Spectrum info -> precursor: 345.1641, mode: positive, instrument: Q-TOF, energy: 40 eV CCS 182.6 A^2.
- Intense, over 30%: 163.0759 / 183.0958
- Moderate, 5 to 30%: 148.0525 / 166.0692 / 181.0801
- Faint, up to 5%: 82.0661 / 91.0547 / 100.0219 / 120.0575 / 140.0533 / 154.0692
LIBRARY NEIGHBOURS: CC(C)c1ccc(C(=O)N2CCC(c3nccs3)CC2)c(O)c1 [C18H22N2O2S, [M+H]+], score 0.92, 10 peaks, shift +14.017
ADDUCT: [M+H]+
NEUTRAL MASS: 344.1558
FORMULA: C19H24N2O2S
SMILES: Cc1cnc(C2CCN(C(=O)c3ccc(C(C)C)cc3O)CC2)s1
NAME: 2-[4-(5-methyl-1,3-thiazol-2-yl)piperidine-1-carbonyl]-5-(propan-2-yl)phenol
